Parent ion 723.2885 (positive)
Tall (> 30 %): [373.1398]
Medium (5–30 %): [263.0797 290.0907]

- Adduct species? [2M+Na]+
- Anyone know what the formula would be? C18H18N6O2
- Annotate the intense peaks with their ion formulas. 263.0797 C14H12N2NaO2+
- Structural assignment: c1(C(C)NC(=O)c2cc(Oc3ccccc3)ccn2)nnnn1C1CC1
- Which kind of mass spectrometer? Bruker timsTOF Pro 2
- Which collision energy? stepped 20/40/60 eV
- Collision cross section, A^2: 266.3
